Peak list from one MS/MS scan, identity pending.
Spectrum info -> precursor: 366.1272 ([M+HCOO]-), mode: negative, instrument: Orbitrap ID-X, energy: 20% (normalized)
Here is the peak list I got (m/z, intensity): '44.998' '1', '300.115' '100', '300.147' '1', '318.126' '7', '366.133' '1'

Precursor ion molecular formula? C17H18F2N3O4-
Can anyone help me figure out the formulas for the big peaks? 300.115 C16H15FN3O2-
To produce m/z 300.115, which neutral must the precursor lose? CH3FO2
State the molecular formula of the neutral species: C16H17F2N3O2
RDBE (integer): 9
Structure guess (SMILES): Cn1cc(NC(=O)C2(c3ccc(F)cc3F)CCOCC2)cn1
